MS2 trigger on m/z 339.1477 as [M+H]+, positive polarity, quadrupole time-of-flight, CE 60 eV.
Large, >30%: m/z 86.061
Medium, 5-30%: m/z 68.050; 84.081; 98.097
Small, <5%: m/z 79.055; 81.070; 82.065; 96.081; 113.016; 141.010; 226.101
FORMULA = C17H23ClN2O3
SMILES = O=C(C1CC(O)CN1)N1CCCC(COc2ccccc2Cl)C1
